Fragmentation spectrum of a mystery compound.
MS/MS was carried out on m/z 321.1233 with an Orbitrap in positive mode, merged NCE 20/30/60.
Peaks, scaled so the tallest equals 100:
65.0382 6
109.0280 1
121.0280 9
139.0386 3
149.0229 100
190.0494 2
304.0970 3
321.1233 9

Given [M+H-H2O]+, one obtains M = 321.1233 + 17.0033 = 338.1266 Da.
Even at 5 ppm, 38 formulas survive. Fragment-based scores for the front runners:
C19H18N2O4 -0.2 ppm, 100%
C9H16F2N8O4 +1.0 ppm, 100%
C16H19FN2O5 -3.6 ppm, 100%
Rather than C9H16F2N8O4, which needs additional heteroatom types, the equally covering C19H18N2O4 is selected (-0.2 ppm, RDBE 12).
Going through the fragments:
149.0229 C8H5O3+, loss of C11H12N2
121.0280 C7H5O2+, loss of C12H12N2O
65.0382 C5H5+, loss of C14H12N2O3
Identified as Cn1ccc2cc(C(O)CNC(=O)c3ccc4c(c3)OCO4)ccc21 (molecular formula C19H18N2O4).
